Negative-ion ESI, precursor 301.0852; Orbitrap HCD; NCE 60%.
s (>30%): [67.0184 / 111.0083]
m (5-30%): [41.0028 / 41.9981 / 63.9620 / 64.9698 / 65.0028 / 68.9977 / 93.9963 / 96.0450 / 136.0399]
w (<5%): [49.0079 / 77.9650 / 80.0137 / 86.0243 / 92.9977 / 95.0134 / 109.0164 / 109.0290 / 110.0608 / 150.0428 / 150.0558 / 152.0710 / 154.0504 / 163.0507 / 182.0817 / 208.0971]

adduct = [M-H]-
formula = C12H18N2O5S
smiles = CCC1COCCN1C(=O)c1coc(S(=O)(=O)NC)c1
